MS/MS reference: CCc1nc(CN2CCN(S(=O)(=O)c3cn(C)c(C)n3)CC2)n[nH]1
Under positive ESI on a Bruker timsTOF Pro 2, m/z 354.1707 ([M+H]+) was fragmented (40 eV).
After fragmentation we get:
97.0764:999 98.0840:550 109.0764:959 139.0984:169 153.1137:331 159.0228:407 202.0647:273 257.1069:572
